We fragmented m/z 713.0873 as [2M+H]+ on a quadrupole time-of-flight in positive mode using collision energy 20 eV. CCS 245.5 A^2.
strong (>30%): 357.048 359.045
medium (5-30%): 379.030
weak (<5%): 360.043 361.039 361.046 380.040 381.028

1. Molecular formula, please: C15H14ClFN2O3S
2. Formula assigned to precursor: C30H29Cl2F2N4O6S2+
